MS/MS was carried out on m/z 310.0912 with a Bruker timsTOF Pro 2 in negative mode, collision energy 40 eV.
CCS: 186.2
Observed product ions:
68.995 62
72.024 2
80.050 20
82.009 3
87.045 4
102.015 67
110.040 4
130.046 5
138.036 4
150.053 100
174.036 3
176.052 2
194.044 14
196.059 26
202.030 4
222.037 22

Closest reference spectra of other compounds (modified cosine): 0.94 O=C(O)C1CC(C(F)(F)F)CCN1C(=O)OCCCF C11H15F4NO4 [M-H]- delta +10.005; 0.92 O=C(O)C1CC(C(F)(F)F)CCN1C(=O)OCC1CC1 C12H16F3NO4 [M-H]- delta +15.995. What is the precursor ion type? [M-H]-. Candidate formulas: C12H16F3NO5 (+1.3 ppm), C12H23Cl2N3S (-1.6 ppm), C15H16ClF2N3 (-5.2 ppm), C15H19Cl2N3 (+9.2 ppm); 44 CHNOPSFCl formulas within 10 ppm. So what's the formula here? C12H16F3NO5. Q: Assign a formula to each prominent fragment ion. 150.053 C6H7F3N-; 102.015 C4H2F2N-; 68.995 CF3-. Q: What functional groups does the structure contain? carboxylic acid; carbamate; piperidine; trifluoromethyl. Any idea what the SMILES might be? O=C(O)C1CC(C(F)(F)F)CCN1C(=O)OC1CCOC1.
